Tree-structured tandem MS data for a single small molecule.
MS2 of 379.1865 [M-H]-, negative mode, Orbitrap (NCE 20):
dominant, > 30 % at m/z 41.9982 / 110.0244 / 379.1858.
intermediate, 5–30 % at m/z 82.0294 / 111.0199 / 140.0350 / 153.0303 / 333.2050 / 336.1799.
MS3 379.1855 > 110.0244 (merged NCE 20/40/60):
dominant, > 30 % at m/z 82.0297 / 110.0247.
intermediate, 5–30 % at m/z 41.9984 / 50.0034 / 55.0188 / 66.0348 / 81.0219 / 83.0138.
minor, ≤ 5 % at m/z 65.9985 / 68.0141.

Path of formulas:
C19H27N2O6- -(C14H23NO4)-> C5H4NO2-
- From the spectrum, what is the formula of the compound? C19H28N2O6
- Identify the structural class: Pyrimidine nucleosides
- Which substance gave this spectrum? Simamycin
- Output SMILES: CC(=CCOCC1OC(n2ccc(=O)[nH]c2=O)C(O)C1O)CCC=C(C)C
